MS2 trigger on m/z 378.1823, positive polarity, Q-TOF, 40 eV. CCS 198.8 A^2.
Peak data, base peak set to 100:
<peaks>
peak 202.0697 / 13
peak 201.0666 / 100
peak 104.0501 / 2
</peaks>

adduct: [M+H]+
formula: C22H23N3O3
fragments: 201.0666 C11H9N2O2+
smiles: COc1cn(-c2ccccc2)nc1C(=O)N1CCC(c2ccc(O)cc2)CC1
